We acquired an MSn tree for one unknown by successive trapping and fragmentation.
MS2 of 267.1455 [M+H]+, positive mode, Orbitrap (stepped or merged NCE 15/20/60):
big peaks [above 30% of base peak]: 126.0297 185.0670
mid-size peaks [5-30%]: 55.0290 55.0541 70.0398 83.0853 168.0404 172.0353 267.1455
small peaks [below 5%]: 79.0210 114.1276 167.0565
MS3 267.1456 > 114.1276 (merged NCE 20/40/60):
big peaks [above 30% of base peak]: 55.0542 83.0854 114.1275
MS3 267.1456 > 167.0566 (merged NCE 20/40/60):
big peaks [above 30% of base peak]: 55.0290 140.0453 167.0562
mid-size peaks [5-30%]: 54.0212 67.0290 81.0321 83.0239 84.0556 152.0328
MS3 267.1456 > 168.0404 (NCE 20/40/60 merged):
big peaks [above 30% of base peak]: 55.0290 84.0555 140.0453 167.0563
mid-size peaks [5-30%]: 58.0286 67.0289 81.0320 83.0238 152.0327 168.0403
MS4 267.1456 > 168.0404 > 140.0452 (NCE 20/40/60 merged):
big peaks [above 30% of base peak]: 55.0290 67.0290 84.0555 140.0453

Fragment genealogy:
C12H19N4O3+ -(C5H3N3O3)-> C7H16N+
C12H19N4O3+ -(C6H12O)-> C6H7N4O2+
C12H19N4O3+ -(C6H13N)-> C6H6N3O3+ -(CO)-> C5H6N3O2+
Question: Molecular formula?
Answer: C12H18N4O3
Question: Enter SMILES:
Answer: CN(C(=O)c1[nH]c(=O)[nH]c(=O)c1N)C1CCCCC1
